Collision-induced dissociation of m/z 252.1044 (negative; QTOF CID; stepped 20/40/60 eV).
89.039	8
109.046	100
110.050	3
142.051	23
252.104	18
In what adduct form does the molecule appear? [M-H]-
Candidate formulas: C13H16FNO3 (+1.0 ppm), C10H17F2NO4 (-3.5 ppm), C8H19N3O4S (+8.1 ppm); 15 CHNOPSFCl formulas within 10 ppm
Neutral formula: C13H16FNO3
Precursor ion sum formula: C13H15FNO3-
Give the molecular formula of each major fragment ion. 142.051 C6H8NO3-; 109.046 C7H6F-; 89.039 C7H5-
Which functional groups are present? amide; alcohol; benzene ring; aryl fluoride
Predicted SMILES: O=C(Cc1cccc(F)c1)NCC1(O)CCOC1
What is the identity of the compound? 2-(3-fluorophenyl)-N-[(3-hydroxyoxolan-3-yl)methyl]acetamide
